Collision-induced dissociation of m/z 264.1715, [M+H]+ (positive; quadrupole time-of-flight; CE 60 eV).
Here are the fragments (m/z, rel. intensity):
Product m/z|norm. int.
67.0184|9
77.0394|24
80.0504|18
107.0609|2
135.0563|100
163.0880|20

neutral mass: 263.1634
precursor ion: C14H22N3O2+
fragments: 163.0880 C9H11N2O+, 135.0563 C7H7N2O+, 67.0184 C4H3O+
formula: C14H21N3O2
rdbe: 6
groups: amide, pyrazole
smiles: CCn1nc(C(=O)NC2CC2)c2c1C(C)OC(C)C2
